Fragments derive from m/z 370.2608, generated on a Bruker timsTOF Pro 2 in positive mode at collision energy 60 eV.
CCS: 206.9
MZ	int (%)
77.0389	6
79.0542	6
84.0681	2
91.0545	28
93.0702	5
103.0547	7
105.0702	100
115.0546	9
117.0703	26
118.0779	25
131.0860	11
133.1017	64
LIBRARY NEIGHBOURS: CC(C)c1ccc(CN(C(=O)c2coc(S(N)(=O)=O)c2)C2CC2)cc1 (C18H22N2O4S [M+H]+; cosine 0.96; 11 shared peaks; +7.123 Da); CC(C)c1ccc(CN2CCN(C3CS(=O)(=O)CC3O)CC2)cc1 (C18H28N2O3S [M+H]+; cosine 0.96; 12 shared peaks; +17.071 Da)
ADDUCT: [M+H]+
FORMULA: C21H31N5O
SMILES: N1(Cc2ccc(C(C)C)cc2)CCN(C(=O)c2ncn(C(C)(C)C)n2)CC1
